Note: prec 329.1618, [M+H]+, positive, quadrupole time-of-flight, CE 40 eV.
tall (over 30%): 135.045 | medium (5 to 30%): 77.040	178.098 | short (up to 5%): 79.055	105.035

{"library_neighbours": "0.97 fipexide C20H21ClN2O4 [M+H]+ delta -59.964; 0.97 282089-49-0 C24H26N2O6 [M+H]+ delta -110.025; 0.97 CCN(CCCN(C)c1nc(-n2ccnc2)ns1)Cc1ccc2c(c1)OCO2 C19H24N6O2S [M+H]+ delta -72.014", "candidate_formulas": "C17H20N4O3 (+3.0 ppm), C13H26ClFN2O4 (-6.1 ppm), C10H17FN10O2 (+7.7 ppm); 42 CHNOPSFCl formulas within 10 ppm", "formula": "C17H20N4O3", "precursor_ion": "C17H21N4O3+", "fragments": "178.098 C9H12N3O+, 135.045 C8H7O2+, 105.035 C7H5O+, 79.055 C6H7+, 77.040 C6H5+", "smiles": "NC(=O)c1cnn2c1CCC(CNCc1cccc3c1OCO3)C2"}
